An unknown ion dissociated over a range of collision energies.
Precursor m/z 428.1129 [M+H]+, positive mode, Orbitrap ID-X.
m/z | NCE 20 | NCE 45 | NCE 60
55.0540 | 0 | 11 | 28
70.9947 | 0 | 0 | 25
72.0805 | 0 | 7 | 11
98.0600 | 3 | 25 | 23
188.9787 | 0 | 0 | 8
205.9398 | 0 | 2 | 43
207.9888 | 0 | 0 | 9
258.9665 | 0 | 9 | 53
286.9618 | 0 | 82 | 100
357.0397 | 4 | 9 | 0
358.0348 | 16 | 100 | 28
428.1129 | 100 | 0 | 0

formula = C18H25N3O3S3
name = 4-[4-METHYL-5-(PYRROLIDINE-1-CARBONYL)-1,3-THIAZOL-2-YL]-N-(2-METHYLBUTAN-2-YL)THIOPHENE-2-SULFONAMIDE
smiles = CCC(C)(C)NS(=O)(=O)c1cc(-c2nc(C)c(C(=O)N3CCCC3)s2)cs1
